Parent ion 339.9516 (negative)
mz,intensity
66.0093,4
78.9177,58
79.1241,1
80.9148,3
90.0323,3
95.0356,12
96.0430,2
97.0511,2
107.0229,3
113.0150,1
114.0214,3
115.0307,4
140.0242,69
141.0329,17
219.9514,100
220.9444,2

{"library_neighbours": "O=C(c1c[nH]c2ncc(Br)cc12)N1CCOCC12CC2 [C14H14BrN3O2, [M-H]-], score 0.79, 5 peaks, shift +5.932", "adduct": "[M-H]-", "formula": "C10H8BrN5O2S", "fragments": "95.0356 C3H3N4-, 78.9177 Br-, 66.0093 C2N3-", "name": "3-bromo-2-cyano-N-(1-methyl-1H-1,2,4-triazol-5-yl)benzene-1-sulfonamide", "smiles": "Cn1ncnc1NS(=O)(=O)c1cccc(Br)c1C#N", "instrument": "Bruker timsTOF Pro 2", "collision_energy": "60 eV", "ccs": "171.0"}
